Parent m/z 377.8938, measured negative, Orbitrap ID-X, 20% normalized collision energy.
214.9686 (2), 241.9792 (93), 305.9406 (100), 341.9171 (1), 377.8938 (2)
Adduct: [M-H]-
Neutral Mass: 378.9022
Formula: C8H8Cl3N3O4S2
Fragments: 305.9406 C8H5ClN3O4S2-; 241.9792 C8H5ClN3O2S-
Smiles: S(N)(=O)(=O)c1cc2c(cc1Cl)NC(C(Cl)Cl)NS2(=O)=O
